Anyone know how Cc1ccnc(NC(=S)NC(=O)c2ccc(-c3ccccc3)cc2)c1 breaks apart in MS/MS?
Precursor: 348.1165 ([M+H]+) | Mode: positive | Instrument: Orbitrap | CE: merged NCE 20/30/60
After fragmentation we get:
Intense (30-100%): [151.0321]
Moderate (5-30%): [110.0597 / 153.0697 / 181.0647 / 198.0913]
Faint (0-5%): [155.0852 / 348.1165]
